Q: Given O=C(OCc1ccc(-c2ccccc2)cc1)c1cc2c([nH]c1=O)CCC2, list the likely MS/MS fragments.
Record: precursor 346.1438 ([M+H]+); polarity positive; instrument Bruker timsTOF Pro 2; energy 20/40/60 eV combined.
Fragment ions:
Tall, > 30 %: 167.0864 [C13H11+]
Medium, 5–30 %: 152.0629 [C12H8+] 165.0707 [C13H9+]
Short, ≤ 5 %: 328.1335 [C22H18NO2+]
